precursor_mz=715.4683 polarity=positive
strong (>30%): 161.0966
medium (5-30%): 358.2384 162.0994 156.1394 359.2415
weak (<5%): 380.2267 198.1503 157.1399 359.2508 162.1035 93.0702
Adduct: [2M+H]+. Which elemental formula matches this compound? C22H31NO3. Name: 1-{2-ethoxy-6-azaspiro[3.4]octan-6-yl}-2-(6-methoxy-1,2,3,4-tetrahydronaphthalen-1-yl)ethan-1-one. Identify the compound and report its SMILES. CCOC1CC2(CCN(C(=O)CC3CCCc4cc(OC)ccc43)C2)C1. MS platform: Bruker timsTOF Pro 2. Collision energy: 60 eV. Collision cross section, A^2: 280.9.
